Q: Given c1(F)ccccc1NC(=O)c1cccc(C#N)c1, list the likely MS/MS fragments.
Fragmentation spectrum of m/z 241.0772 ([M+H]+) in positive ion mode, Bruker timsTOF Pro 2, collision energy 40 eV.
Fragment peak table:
**> 30 %** 130.029, 102.034
**5–30 %** 130.041
**≤ 5 %** 76.018, 75.023
CCS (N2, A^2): 155.5
